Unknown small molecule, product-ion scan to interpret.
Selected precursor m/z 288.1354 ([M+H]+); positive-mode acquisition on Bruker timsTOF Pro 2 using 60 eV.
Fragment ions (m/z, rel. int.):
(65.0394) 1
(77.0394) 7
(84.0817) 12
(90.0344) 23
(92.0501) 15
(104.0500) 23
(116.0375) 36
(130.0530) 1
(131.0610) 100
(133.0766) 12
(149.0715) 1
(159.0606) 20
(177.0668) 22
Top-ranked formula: C15H17N3O3. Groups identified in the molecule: ester, amide, benzene ring, pyrrolidine, imidazole. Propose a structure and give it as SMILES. Cn1cnc2cc(C(=O)OCC(=O)N3CCCC3)ccc21.
